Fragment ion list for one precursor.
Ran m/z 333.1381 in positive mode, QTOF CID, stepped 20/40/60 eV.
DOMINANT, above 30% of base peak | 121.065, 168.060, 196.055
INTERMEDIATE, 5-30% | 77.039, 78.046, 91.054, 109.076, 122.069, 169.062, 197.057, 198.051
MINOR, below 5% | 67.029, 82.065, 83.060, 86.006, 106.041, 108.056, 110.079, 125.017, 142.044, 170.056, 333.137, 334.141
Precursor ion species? [M+H]+
Assigned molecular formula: C16H20N4O2S
Record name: 2-[(4-amino-6-methylpyrimidin-2-yl)sulfanyl]-N-[(4-methoxyphenyl)methyl]propanamide
Predicted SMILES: COc1ccc(CNC(=O)C(C)Sc2nc(C)cc(N)n2)cc1
